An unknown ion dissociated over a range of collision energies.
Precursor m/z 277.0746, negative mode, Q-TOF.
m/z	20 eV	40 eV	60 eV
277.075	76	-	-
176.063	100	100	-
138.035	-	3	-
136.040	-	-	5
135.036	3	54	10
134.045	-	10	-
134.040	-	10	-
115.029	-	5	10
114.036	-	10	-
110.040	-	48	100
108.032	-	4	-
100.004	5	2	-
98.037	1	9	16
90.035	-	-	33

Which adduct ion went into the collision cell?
[M-H]-
Identify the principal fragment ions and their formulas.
176.063 C9H7FN3-
What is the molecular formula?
C12H11FN4O3
In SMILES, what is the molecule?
Cc1nc(C(=O)NCC(=O)O)nn1-c1ccc(F)cc1
